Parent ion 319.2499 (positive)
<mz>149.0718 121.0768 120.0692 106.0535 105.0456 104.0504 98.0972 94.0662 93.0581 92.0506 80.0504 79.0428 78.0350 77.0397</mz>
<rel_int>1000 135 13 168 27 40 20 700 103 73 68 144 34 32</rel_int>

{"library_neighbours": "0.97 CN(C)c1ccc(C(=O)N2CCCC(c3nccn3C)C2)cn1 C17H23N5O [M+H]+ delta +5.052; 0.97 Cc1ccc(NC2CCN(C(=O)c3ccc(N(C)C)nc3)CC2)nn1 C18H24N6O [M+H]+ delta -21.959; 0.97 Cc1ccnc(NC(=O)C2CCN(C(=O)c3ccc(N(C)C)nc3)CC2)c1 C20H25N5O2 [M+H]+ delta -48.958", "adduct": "[M+H]+", "candidate_formulas": "C18H30N4O (+2.1 ppm), C18H38S2 (+3.6 ppm), C17H34O5 (+6.3 ppm); 8 CHNOPSFCl formulas within 10 ppm", "formula": "C18H30N4O", "smiles": "CC(C)CN(C(=O)c1ccc(N(C)C)nc1)C1CCN(C)CC1", "name": "6-(dimethylamino)-N-(1-methylpiperidin-4-yl)-N-(2-methylpropyl)pyridine-3-carboxamide", "instrument": "Bruker timsTOF Pro 2", "collision_energy": "60 eV", "ccs": "183.4"}
